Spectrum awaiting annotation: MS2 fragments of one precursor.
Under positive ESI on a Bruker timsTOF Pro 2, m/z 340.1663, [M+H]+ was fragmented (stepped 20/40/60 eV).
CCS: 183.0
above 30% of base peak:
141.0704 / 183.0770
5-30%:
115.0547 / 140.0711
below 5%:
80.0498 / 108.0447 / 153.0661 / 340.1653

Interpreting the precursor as [M+H]+ gives M = 340.1663 - 1.0073, i.e. 339.1590 Da.
The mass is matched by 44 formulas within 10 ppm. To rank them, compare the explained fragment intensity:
C16H22FN3O4 -1.2 ppm, 100%
C19H21N3O3 +2.2 ppm, 100%
C16H25N3O3S -7.8 ppm, 100%
C17H23F2N3S +2.8 ppm, 95%
Fragment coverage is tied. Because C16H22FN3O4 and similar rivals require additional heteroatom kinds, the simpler C19H21N3O3 is chosen (+2.2 ppm; RDBE 11).
Working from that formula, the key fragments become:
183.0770 C8H11N2O3+, loss of C11H11N
141.0704 C11H9+, loss of C8H13N3O3
Everything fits 1-(2-methoxyethyl)-5-({[(naphthalen-1-yl)methyl]amino}methyl)-1,2,3,4-tetrahydropyrimidine-2,4-dione, C19H21N3O3, SMILES c1(=O)[nH]c(=O)n(CCOC)cc1CNCc1cccc2ccccc12.
